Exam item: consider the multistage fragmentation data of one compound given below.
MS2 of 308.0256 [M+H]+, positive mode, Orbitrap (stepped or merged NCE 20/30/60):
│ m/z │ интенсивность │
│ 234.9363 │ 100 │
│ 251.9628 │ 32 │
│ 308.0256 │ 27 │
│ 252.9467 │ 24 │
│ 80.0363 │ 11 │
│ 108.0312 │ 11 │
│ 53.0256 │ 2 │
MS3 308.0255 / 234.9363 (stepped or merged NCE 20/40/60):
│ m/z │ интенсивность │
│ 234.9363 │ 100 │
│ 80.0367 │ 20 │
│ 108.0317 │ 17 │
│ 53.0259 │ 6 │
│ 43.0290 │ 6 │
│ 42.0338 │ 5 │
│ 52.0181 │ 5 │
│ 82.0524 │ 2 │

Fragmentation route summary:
C9H15IN3O+, minus C4H11N gives C5H4IN2O+
What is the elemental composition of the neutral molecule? C9H14IN3O
SMILES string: CCC(C)NC(=O)c1nn(C)cc1I
